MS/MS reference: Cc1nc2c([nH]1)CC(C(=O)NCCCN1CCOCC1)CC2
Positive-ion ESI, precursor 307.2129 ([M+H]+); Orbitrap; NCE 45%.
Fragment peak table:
High [above 30% of base peak] at m/z 112.0756 [C6H10NO+],135.0917 [C8H11N2+],192.1133 [C10H14N3O+],220.1447 [C12H18N3O+].
Mid [5-30%] at m/z 128.1070 [C7H14NO+],163.0867 [C9H11N2O+],307.2136 [C16H27N4O2+].
Low [below 5%] at m/z 94.0651 [C6H8N+],109.0760 [C6H9N2+],122.0600 [C7H8NO+],162.1028 [C9H12N3+].
